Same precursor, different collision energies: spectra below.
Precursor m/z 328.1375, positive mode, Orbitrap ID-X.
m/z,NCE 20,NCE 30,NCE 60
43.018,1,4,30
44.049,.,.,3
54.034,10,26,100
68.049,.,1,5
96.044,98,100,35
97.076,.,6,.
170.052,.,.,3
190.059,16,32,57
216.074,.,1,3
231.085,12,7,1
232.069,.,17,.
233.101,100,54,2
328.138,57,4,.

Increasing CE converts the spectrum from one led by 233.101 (C9H12F3N4+) to one led by 54.034 (C3H4N+).
adduct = [M+H]+
fragments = 233.101 C9H12F3N4+; 231.085 C9H10F3N4+; 190.059 C7H7F3N3+; 96.044 C5H6NO+; 54.034 C3H4N+
formula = C14H16F3N5O
smiles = Cc1oncc1CN1CCN(c2nccc(C(F)(F)F)n2)CC1
